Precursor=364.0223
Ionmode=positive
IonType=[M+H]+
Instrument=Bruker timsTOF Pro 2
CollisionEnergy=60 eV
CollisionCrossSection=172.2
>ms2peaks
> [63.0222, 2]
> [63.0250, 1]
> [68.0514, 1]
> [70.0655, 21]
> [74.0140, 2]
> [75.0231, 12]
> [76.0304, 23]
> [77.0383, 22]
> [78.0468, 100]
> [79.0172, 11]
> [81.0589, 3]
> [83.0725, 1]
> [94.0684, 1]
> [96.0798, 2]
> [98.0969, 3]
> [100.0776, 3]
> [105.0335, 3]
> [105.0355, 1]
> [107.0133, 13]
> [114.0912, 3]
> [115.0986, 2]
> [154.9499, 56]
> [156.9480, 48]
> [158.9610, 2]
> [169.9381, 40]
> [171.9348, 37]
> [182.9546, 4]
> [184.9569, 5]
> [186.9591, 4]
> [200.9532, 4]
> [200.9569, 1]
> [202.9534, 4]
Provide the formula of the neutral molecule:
C13H18BrNO4S
For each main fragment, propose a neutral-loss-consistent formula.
154.9499 C6H4Br+, 78.0468 C6H6+, 76.0304 C6H4+
How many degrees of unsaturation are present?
5
Substructure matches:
methoxy, sulfonamide, benzene ring, morpholine, aryl bromide
Give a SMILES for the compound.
c1(OC)ccc(S(=O)(=O)N2CC(C)OC(C)C2)cc1Br
